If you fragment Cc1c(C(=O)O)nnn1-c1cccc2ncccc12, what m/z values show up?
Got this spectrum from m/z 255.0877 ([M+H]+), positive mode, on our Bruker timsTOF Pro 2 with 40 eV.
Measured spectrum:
115.054 100
117.059 80
127.055 213
128.050 999
140.049 169
141.058 240
142.051 105
147.065 100
154.066 766
166.053 295
168.069 263
169.077 418
179.060 101
181.076 786
182.084 322
183.095 84
